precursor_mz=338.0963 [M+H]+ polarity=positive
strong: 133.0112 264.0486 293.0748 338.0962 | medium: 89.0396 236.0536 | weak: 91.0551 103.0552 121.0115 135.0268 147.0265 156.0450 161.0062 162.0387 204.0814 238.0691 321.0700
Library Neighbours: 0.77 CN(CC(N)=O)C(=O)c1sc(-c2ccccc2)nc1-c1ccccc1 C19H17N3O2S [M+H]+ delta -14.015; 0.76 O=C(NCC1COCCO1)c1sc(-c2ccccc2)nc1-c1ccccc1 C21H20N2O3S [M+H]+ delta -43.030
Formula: C18H15N3O2S
Precursor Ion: C18H16N3O2S+
Fragments: 293.0748 C17H13N2OS+; 264.0486 C16H10NOS+; 236.0536 C15H10NS+
Name: 2-[(2,4-diphenyl-1,3-thiazol-5-yl)formamido]acetamide
Smiles: NC(=O)CNC(=O)c1sc(-c2ccccc2)nc1-c1ccccc1
Instrument: Bruker timsTOF Pro 2
Collision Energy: stepped 20/40/60 eV
Ccs: 180.3
